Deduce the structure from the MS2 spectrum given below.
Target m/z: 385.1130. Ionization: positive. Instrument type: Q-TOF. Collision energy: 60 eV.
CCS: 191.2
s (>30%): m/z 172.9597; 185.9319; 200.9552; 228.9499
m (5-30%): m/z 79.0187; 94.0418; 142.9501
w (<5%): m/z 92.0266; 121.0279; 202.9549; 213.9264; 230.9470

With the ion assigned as [M+H]+, the free molecule has mass 385.1130 - 1.0073 = 384.1057.
Allowing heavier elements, C17H25BrN2O3 fits at +2.3 ppm (RDBE 6).
Diagnostic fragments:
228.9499 C8H6BrO3+, loss of C9H20N2
200.9552 C7H6BrO2+, loss of C10H20N2O
172.9597 C6H6BrO+, loss of C11H20N2O2
94.0418 C6H6O+, loss of C11H20BrN2O2
79.0187 C5H3O+, loss of C12H23BrN2O2
Bond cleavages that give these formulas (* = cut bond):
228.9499 *Oc1c(Br)cc(C(*)=O)cc1OC
200.9552 *Oc1c(Br)cc(*)cc1OC
With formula C17H25BrN2O3, the structure that explains the spectrum is CCCOc1c(Br)cc(C(=O)N2CCCC(NC)C2)cc1OC.
